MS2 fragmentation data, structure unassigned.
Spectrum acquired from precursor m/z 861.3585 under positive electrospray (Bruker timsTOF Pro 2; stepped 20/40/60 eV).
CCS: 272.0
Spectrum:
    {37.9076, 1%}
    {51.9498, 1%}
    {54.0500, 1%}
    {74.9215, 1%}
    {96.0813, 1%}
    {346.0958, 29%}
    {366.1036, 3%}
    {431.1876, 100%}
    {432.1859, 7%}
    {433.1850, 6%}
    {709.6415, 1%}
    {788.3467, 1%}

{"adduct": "[2M+H]+", "precursor_ion": "C44H55Cl2N8O6+", "fragments": "346.0958 C17H17ClN3O3+", "formula": "C22H27ClN4O3", "rdbe": "11", "groups": "amide, benzene ring, pyridine, piperidine, aryl chloride", "smiles": "CN(C)C(=O)COc1cccc(CNc2ncc(C(=O)N3CCCCC3)cc2Cl)c1"}
